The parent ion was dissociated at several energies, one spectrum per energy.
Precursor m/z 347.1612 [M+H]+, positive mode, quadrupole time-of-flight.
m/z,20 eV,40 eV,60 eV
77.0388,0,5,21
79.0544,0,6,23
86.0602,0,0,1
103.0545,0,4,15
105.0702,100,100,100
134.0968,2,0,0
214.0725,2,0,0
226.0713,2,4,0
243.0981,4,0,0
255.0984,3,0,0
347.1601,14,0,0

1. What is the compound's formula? C18H22N2O5
2. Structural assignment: Cc1ccc(CN2CC(C(=O)N3CCOC(C(=O)O)C3)CC2=O)cc1
